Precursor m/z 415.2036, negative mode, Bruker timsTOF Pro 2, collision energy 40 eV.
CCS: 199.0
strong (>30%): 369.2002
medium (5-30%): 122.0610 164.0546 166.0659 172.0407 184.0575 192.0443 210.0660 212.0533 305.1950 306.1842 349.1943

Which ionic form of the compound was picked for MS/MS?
[M+HCOO]-
Losses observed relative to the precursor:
CH2O2 (formic acid from the adduct) to 369.2002
What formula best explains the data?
C19H28F2N2O3
Best-matching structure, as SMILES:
CC(C)(C)C1OCCC1CNC(=O)NCc1cccc(OCC(F)F)c1
